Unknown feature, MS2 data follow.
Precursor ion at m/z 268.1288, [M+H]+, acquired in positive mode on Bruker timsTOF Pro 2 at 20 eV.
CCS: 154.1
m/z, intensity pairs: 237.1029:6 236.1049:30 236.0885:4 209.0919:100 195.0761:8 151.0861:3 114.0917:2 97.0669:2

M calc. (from [M+H]+): 268.1288 - 1.0073 = 267.1215 Da
10 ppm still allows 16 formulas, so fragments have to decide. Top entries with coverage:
C10H19F2N3OS -0.6 ppm, 94%
C12H17N3O4 -1.4 ppm, 96%
C7H18ClN7O2 +1.8 ppm, 91%
C9H18FN3O5 -5.7 ppm, 89%
C8H13N9O2 +8.6 ppm, 76%
C12H17N3O4 (-1.4 ppm, RDBE 6) gives the best fit to the product ions.
Peak-by-peak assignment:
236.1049 C11H14N3O3+, loss of methanol (CH4O)
209.0919 C10H13N2O3+, loss of C2H5NO
195.0761 C9H11N2O3+, loss of C3H7NO
Substructures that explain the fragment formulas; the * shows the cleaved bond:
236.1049 *CC1(C(=O)NC)CCCN1C(=O)c1ccon1
209.0919 *C1(COC)CCCN1C(=O)c1ccon1
195.0761 *OCC1(*)CCCN1C(=O)c1ccon1
We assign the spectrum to 2-(methoxymethyl)-N-methyl-1-(1,2-oxazole-3-carbonyl)pyrrolidine-2-carboxamide, formula C12H17N3O4, SMILES CNC(=O)C1(COC)CCCN1C(=O)c1ccon1.
